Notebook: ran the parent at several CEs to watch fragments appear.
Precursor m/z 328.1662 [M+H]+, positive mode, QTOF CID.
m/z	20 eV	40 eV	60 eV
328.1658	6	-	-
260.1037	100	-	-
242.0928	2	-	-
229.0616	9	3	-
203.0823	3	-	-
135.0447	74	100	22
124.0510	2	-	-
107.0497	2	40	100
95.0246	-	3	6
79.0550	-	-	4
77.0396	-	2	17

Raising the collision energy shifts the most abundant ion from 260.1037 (C13H14N3O3+) to 107.0497 (C7H7O+).
Which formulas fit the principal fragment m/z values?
260.1037 C13H14N3O3+; 135.0447 C8H7O2+; 107.0497 C7H7O+; 77.0396 C6H5+
Suggest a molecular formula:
C18H21N3O3
Give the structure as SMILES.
CN(Cc1ccc(C(=O)O)cc1)C(=O)c1ccnn1C1CCCC1
